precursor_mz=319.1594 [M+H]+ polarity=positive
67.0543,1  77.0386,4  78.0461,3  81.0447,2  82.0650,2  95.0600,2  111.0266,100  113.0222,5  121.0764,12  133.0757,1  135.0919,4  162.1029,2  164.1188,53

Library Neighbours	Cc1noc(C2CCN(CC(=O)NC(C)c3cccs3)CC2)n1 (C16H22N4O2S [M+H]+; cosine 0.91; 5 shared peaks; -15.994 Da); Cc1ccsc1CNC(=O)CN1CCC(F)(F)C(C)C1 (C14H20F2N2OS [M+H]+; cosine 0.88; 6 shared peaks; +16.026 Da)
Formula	C16H22N4OS
Groups	amide, tertiary amine, piperidine, thiophene, pyrazole
Smiles	c1(C2CCCN(CC(=O)NCc3ccc(C)s3)C2)ccn[nH]1
Instrument	Bruker timsTOF Pro 2
Collision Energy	40 eV
Ccs	179.9
